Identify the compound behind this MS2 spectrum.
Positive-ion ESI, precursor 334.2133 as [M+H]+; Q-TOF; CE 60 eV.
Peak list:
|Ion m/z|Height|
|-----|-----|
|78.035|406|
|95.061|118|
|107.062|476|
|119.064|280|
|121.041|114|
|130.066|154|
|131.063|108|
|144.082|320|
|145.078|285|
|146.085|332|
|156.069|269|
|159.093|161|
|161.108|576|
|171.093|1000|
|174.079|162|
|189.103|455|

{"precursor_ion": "C18H28N3O3+", "formula": "C18H27N3O3", "groups": "amide, alcohol, pyridine, pyrrolidine", "smiles": "CC1CN(c2ccccn2)CC1C(=O)NCC1(CO)CCOCC1"}
